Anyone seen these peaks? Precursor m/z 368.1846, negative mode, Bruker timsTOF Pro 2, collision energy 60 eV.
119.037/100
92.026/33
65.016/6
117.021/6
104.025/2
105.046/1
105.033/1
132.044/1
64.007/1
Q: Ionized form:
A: [M-H]-
Q: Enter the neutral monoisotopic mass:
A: 369.1913
Q: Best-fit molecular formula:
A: C18H23N7O2
Q: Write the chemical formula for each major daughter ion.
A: 119.037 C5H3N4-; 117.021 C5HN4-; 92.026 C4H2N3-
Q: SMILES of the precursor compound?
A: COCCN1C(=O)CC(CNc2cnc(C#N)cn2)C1c1cnn(C)c1C
